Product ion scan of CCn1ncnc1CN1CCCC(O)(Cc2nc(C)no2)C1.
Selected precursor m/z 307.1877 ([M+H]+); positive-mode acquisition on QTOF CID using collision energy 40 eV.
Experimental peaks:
Major: [112.076 [C6H10NO+] 210.124 [C10H16N3O2+]]
Moderate: [96.081 [C6H10N+] 180.114 [C9H14N3O+] 192.113 [C10H14N3O+]]
Minor: [110.097 [C7H12N+] 151.087 [C8H11N2O+] 126.092 [C7H12NO+] 122.061 [C7H8NO+] 98.071 [C4H8N3+] 149.071 [C8H9N2O+]]
Ion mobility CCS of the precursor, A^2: 171.7
